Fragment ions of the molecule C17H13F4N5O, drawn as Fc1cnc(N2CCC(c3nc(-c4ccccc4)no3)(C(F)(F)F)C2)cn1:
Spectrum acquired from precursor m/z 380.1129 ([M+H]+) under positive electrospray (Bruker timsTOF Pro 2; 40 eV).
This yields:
**tall [over 30%]** 137.0213 214.0595 234.0656
**medium [5 to 30%]** 89.0199 [C4H3F2+] 104.0500 109.0264 [C4H4F3+] 165.0702 194.0530 [C9H6F2N3+] 212.0433 [C9H5F3N3+] 262.0601
CCS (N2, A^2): 180.1
